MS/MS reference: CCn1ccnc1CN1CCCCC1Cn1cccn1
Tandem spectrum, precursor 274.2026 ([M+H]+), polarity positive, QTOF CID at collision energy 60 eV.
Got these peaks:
m/z	77.0387	79.0544	80.0493	81.0450	82.0655	94.0646	95.0723	109.0763	110.0967
Relative intensity	35	49	22	999	808	49	26	495	654
label	C6H5+	C6H7+	C5H6N+	C4H5N2+	C5H8N+	C6H8N+	C6H9N+	C6H9N2+	C7H12N+
Collision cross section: 161.2
